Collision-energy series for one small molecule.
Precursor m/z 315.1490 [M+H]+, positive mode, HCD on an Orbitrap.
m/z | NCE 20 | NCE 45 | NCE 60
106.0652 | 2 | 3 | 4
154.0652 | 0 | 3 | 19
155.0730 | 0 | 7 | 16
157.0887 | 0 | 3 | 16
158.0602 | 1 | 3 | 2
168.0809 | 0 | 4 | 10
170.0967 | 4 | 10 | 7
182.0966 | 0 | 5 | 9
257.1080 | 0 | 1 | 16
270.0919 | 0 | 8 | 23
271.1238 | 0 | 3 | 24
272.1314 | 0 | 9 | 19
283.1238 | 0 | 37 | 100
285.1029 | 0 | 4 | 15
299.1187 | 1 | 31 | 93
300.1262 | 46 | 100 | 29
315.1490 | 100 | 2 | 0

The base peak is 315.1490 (C21H19N2O+) when the collision energy is low and 283.1238 (C20H15N2+) when it is high.
Q: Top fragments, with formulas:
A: 300.1262 C20H16N2O+, 299.1187 C20H15N2O+, 285.1029 C19H13N2O+, 283.1238 C20H15N2+, 272.1314 C19H16N2+, 271.1238 C19H15N2+, 270.0919 C19H12NO+, 257.1080 C18H13N2+
Q: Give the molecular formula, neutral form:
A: C21H18N2O
Q: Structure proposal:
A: CN(C)c1ccc(C=C2C(=O)Nc3ccccc32)c2ccccc12
Q: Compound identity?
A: MAZ51
